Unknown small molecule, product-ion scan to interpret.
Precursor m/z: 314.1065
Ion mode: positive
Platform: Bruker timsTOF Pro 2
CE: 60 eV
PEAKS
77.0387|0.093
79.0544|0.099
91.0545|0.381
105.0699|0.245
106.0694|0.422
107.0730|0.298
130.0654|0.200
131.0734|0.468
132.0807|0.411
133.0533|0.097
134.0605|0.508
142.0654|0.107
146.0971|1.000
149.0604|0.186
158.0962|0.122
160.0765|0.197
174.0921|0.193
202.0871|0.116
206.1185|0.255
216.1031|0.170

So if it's [M+H]+, the molecule itself is 314.1065 - 1.0073 = 313.0992 Da.
Of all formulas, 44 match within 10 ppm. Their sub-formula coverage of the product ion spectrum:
C13H17FN3O3P +0.2 ppm, 92%
C14H17ClFN3O2 -0.3 ppm, 92%
C14H19NO5S +2.7 ppm, 91%
C16H16N3O2P +3.9 ppm, 92%
The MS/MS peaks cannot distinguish C14H19NO5S from C16H16N3O2P. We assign C14H19NO5S (+2.7 ppm error, RDBE 6).
Assigned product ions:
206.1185 C12H16NO2+, loss of C2H4O3S
146.0971 C10H12N+, loss of C4H8O5S
134.0605 C8H8NO+, loss of C6H12O4S
107.0730 C7H9N+, loss of C7H11O5S
91.0545 C7H7+, loss of C7H13NO5S
Candidate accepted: COC(=O)c1ccc(NC(=O)C(C)(C)S(C)(=O)=O)cc1C, C14H19NO5S.
